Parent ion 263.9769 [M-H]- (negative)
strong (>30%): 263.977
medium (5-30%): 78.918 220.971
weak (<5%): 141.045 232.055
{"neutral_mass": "264.9851", "formula": "C10H8BrN3O", "diagnostic_ions": "78.918 = bromide", "class": "Diazines / Pyrimidines and pyrimidine derivatives", "smiles": "c1(-c2[nH]c(N)nc(=O)c2Br)ccccc1", "name": "2-amino-5-bromo-6-phenylpyrimidin-4-ol", "instrument": "Orbitrap ID-X", "collision_energy": "20% (normalized)"}
